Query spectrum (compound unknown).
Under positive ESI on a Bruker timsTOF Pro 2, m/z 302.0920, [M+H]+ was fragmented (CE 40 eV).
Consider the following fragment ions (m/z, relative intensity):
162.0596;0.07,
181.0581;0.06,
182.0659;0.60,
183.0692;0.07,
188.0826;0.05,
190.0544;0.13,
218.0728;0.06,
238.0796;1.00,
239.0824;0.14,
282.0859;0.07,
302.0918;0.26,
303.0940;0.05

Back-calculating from [M+H]+, 302.0920 - 1.0073 yields a neutral mass of 301.0847 Da.
Taking C13H11F4N3O from the 46 candidates at 10 ppm (+3.0 ppm error, RDBE 8).
Interpretation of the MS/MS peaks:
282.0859 C13H11F3N3O+, loss of hydrogen fluoride (FH)
238.0796 C11H10F2N3O+, loss of C2H2F2
218.0728 C11H9FN3O+, loss of C2H3F3
190.0544 C10H7FN2O+, loss of C3H5F3N
188.0826 C10H10N3O+, loss of C3H2F4
Candidate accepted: FC1(F)CN(C(=O)c2ccc3c(c2)nc(C(F)F)n3C)C1, C13H11F4N3O.
